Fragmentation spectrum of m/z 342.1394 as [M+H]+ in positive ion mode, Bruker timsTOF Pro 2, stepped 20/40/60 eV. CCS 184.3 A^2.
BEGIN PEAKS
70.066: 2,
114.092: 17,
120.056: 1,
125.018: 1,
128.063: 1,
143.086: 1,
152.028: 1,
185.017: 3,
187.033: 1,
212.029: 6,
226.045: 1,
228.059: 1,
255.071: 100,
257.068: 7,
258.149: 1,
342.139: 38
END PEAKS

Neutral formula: C17H19N5OS. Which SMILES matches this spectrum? c1ccc(-c2nsc3c(NCCN4CCOCC4)ncnc23)cc1. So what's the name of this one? N-[2-(morpholin-4-yl)ethyl]-3-phenyl-[1,2]thiazolo[4,5-d]pyrimidin-7-amine.
